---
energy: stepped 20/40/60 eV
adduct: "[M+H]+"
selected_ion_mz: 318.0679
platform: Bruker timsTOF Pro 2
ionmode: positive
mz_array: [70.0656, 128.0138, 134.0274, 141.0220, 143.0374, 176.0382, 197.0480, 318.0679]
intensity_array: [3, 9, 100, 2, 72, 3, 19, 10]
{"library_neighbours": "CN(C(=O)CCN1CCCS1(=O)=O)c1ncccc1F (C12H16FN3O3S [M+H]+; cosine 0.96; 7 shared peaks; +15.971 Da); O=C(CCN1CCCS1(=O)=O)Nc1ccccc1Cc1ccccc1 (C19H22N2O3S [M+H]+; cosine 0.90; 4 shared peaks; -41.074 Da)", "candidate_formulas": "C12H16ClN3O3S (+1.7 ppm), C15H12ClF4N (+3.7 ppm), C10H13ClFN7S (-6.1 ppm), C9H16FNO8S (+8.1 ppm), C10H15ClF3N3OS (+9.4 ppm); 67 CHNOPSFCl formulas within 10 ppm", "formula": "C12H16ClN3O3S", "fragments": "197.0480 C9H10ClN2O+, 143.0374 C6H8ClN2+, 134.0274 C4H8NO2S+, 128.0138 C8H2NO+, 70.0656 C4H8N+", "smiles": "CN(C(=O)CCN1CCCS1(=O)=O)c1ccc(Cl)cn1", "name": "N-(5-chloropyridin-2-yl)-3-(1,1-dioxo-1lambda6,2-thiazolidin-2-yl)-N-methylpropanamide"}
